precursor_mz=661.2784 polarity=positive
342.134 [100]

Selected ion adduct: [2M+Na]+. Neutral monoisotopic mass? 319.1445. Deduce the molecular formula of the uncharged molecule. C15H18FN5O2. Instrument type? Bruker timsTOF Pro 2. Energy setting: 20 eV. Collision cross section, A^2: 239.5.
